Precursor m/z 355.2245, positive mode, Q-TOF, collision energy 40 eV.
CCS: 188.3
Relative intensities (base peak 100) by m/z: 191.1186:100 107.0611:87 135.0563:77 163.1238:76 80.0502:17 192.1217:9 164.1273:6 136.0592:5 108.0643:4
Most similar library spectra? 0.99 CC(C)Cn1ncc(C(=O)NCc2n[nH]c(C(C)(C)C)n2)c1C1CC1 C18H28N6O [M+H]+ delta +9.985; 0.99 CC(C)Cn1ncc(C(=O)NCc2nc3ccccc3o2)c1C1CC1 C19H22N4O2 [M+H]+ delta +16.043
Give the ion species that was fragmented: [M+H]+
Possible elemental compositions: C19H26N6O (+1.2 ppm), C18H31ClN4O (-4.0 ppm), C17H36FO2PS (+4.1 ppm), C16H30N6OS (-8.3 ppm), C20H31FO4 (-9.6 ppm); 36 CHNOPSFCl formulas within 10 ppm
Write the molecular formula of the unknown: C19H26N6O
Top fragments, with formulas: 191.1186 C11H15N2O+, 135.0563 C7H7N2O+, 107.0611 C6H7N2+
2D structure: CC(C)Cn1ncc(C(=O)N2CCN(c3cccnn3)CC2)c1C1CC1
